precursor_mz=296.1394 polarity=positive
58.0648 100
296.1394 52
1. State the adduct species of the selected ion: [M+H]+
2. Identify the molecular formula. C17H17N3O2
3. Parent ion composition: C17H18N3O2+
4. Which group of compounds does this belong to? Organoheterocyclic compounds > Quinolines and derivatives > Benzoquinolines
5. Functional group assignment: amide, tertiary amine, benzene ring, pyridine
6. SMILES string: CN(C)CC(=O)Nc1ccc2[nH]c(=O)c3ccccc3c2c1
7. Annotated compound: PJ34
8. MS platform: Orbitrap ID-X
9. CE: 15% (normalized)
